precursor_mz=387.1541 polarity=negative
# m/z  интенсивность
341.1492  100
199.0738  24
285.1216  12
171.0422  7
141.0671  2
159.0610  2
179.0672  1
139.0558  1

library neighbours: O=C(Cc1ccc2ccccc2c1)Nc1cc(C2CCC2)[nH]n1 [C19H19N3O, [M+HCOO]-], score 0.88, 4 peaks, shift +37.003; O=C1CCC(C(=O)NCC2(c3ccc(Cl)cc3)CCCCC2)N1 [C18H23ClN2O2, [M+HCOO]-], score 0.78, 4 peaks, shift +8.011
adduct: [M+HCOO]-
formula: C17H21F3N2O2
fragments: 341.1492 C17H20F3N2O2-; 285.1216 C14H16F3N2O-; 199.0738 C11H10F3-; 171.0422 C9H6F3-
groups: amide, benzene ring, trifluoromethyl
smiles: CCC(=O)NCC(=O)NCC1(c2cccc(C(F)(F)F)c2)CCC1
instrument: Bruker timsTOF Pro 2
collision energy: 20/40/60 eV combined
ccs: 186.6
